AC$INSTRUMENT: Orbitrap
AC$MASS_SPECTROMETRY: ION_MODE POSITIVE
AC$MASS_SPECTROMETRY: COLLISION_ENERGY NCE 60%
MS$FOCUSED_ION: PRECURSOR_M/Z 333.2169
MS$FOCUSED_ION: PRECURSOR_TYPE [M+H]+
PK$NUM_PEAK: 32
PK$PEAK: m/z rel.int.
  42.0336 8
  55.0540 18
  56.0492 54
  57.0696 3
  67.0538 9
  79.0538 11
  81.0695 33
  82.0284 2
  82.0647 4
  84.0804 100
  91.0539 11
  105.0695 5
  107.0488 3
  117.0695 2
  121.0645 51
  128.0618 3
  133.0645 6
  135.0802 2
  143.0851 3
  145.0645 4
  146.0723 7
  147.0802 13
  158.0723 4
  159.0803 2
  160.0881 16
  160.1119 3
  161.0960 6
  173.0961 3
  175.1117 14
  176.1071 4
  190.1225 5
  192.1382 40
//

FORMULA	C19H28N2O3
SMILES	c1ccc(OC)cc1C1CCN(C(=O)NC2CCC(O)CC2)CC1
